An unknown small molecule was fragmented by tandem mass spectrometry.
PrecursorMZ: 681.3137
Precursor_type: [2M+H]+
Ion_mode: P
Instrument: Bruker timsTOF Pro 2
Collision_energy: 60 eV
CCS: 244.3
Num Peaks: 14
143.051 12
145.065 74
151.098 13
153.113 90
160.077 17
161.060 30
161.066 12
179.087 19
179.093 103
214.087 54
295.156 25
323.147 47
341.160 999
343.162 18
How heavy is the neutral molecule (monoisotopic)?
340.1535
Ion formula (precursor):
C36H41N8O6+
m/z 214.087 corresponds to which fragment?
C13H12NO2+
What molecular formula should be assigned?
C18H20N4O3
Molecular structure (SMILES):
O1C(=O)c2ccccc2CC1(C)C(=O)N1CCn2c(CC)nnc2C1
